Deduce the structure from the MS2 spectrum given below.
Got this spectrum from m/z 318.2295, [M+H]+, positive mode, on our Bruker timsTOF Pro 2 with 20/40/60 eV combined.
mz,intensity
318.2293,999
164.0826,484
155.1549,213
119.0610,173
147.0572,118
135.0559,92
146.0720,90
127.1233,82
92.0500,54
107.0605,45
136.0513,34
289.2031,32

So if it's [M+H]+, the molecule itself is 318.2295 - 1.0073 = 317.2222 Da.
Candidates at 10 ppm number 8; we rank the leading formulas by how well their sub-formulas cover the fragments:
C17H27N5O +2.1 ppm, 92%
C14H28FN5O2 -1.5 ppm, 31%
C15H32N3O2P -3.1 ppm, 29%
C16H32ClN3O -3.7 ppm, 29%
C14H31N5OS -8.5 ppm, 29%
Best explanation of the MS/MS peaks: C17H27N5O (+2.1 ppm, RDBE 7).
Breaking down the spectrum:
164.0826 C8H10N3O+, loss of C9H18N2
155.1549 C9H19N2+, loss of C8H9N3O
147.0572 C8H7N2O+, loss of C9H21N3
146.0720 C8H8N3+, loss of C9H20N2O
135.0559 C7H7N2O+, loss of C10H21N3
127.1233 C7H15N2+, loss of C10H13N3O
119.0610 C7H7N2+, loss of C10H21N3O
Assigned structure O=C(c1cn[nH]c1C1CCNC1)N1CCC(N2CCCCC2)C1; molecular formula C17H27N5O.
